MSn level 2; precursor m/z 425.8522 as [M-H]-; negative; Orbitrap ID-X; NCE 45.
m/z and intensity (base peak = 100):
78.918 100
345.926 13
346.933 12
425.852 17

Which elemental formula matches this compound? C15H8Br2ClNO2. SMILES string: c1c(Cl)ccc2c1C(=Cc1cc(Br)c(O)c(Br)c1)C(=O)N2.
